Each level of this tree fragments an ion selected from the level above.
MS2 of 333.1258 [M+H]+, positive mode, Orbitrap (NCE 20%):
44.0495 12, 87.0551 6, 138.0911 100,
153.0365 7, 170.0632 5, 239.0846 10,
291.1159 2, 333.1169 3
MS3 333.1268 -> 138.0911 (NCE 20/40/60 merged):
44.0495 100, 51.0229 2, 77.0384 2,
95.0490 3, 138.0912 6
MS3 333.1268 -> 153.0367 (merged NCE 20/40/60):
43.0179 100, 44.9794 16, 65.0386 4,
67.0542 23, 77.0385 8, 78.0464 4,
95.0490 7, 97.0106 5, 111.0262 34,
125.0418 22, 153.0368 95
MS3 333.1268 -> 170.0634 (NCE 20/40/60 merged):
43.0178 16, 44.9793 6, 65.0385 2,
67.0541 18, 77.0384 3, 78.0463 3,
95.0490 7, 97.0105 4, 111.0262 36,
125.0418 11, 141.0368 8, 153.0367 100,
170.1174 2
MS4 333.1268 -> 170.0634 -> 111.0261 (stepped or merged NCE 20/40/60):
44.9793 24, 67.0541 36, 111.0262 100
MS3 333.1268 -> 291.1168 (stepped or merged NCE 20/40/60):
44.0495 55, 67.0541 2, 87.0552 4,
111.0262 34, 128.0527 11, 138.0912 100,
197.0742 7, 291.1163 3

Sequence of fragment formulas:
C17H21N2O3S+ -(C9H9NO2S)-> C8H12NO+
C17H21N2O3S+ -(C9H12N2O2)-> C8H9OS+
C17H21N2O3S+ -(C9H9NO2)-> C8H12NOS+ -(C2H5NO)-> C6H7S+
C17H21N2O3S+ -(C2H2O)-> C15H19N2O2S+
Empirical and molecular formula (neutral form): C17H20N2O3S. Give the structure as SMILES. CC(=O)c1ccc(CCNC(=O)NCCOc2ccccc2)s1.
